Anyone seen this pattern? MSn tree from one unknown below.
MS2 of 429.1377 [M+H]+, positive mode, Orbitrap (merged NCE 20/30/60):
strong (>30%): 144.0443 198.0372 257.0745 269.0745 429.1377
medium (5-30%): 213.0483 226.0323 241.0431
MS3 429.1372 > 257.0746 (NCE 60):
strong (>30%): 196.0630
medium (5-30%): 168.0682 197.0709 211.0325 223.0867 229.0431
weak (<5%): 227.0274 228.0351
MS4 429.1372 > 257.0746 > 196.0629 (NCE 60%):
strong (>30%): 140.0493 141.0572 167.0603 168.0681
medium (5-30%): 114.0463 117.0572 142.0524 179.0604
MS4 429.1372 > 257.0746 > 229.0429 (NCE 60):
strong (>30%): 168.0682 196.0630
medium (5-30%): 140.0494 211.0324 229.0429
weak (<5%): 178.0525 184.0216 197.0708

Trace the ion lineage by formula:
C24H21N4O2S+ -(C10H8N2O)-> C14H13N2OS+ -(C2H4)-> C12H9N2OS+
1. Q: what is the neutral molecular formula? C24H20N4O2S
2. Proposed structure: CCN1C(=O)c2cccnc2Sc2cc(CNC(=O)c3cccc4[nH]ccc34)ccc21
3. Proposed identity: N-[(6-ETHYL-5-OXO-5,6-DIHYDROPYRIDO[2,3-B][1,5]BENZOTHIAZEPIN-9-YL)METHYL]-1H-INDOLE-4-CARBOXAMIDE
